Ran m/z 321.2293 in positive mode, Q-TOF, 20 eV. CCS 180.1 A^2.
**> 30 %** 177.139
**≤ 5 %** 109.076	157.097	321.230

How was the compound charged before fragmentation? [M+H]+. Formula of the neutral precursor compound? C17H28N4O2. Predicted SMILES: COC1CC(C(N)=O)N(Cc2cn(C)nc2C2CCCCC2)C1. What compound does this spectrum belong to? (2S,4S)-1-[(3-cyclohexyl-1-methyl-1H-pyrazol-4-yl)methyl]-4-methoxypyrrolidine-2-carboxamide.
